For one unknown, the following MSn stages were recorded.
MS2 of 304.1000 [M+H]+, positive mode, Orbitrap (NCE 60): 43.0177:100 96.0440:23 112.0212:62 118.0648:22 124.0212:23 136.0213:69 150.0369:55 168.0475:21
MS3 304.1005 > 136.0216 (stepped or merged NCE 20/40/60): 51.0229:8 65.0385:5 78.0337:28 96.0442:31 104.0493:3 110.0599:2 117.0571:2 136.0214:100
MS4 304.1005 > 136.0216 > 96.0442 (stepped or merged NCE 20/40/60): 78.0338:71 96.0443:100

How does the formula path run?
C16H18NO3S+ -(C9H12O3)-> C7H6NS+
{"formula": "C16H17NO3S", "smiles": "CC(=O)c1ccc(OCC(O)CSc2ccccn2)cc1"}
